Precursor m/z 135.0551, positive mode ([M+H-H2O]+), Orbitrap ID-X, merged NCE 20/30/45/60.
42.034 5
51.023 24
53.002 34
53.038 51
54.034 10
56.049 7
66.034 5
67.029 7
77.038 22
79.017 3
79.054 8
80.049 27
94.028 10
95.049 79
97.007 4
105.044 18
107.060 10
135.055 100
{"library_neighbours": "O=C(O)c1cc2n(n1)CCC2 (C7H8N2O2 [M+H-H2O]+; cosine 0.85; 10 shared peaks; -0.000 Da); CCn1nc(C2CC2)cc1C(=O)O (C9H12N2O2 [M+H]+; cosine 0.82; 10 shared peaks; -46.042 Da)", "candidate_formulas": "C7H8N2O2 (-1.2 ppm)", "formula": "C7H8N2O2", "fragments": "107.060 C6H7N2+; 105.044 C6H5N2+; 67.029 C3H3N2+", "rdbe": "5", "groups": "carboxylic acid; pyrazole", "name": "3-cyclopropyl-1H-pyrazole-5-carboxylic acid", "smiles": "O=C(O)c1cc(C2CC2)[nH]n1"}
